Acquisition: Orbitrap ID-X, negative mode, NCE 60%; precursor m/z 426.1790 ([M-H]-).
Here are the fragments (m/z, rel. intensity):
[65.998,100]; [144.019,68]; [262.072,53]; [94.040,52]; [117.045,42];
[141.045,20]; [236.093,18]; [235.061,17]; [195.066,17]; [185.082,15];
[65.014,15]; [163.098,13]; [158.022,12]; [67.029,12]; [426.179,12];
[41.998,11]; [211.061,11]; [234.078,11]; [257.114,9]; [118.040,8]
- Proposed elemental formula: C22H21N9O
- Name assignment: N-PHENYL-6-{4-[4-(PYRIMIDIN-2-YL)PIPERAZINE-1-CARBONYL]-1H-IMIDAZOL-1-YL}PYRIMIDIN-4-AMINE
- Proposed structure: O=C(c1cn(-c2cc(Nc3ccccc3)ncn2)cn1)N1CCN(c2ncccn2)CC1
